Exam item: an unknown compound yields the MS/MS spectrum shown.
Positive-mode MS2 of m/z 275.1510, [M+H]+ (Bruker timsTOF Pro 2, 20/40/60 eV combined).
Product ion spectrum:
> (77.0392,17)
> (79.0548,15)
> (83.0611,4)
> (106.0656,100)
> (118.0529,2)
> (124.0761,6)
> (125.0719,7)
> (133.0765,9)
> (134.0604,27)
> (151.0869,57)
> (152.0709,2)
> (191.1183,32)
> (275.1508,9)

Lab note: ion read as [M+H]+, so M = 275.1510 - 1.0073 = 274.1437 Da.
Formula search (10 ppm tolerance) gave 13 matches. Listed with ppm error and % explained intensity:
C11H19FN4O3 -1.4 ppm, 75%
C14H18N4O2 +2.7 ppm, 100%
C12H23N2O3P -3.3 ppm, 75%
C9H19ClN8 +5.8 ppm, 92%
C11H22N4O2S -9.6 ppm, 75%
Discriminating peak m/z 125.0719: C14H18N4O2 explains as C6H9N2O+; C9H19ClN8 has no candidate.
Preferred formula C14H18N4O2 -- +2.7 ppm, RDBE 8, strongest fragment support.
Fragment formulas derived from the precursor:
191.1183 C11H15N2O+, loss of C3H4N2O
151.0869 C8H11N2O+, loss of C6H8N2O
134.0604 C8H8NO+, loss of C6H11N3O
106.0656 C7H8N+, loss of C7H11N3O2
77.0392 C6H5+, loss of C8H14N4O2
Our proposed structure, CCc1ccnc(C(=O)NC(C)(C)c2noc(C)n2)c1, matches the formula C14H18N4O2.
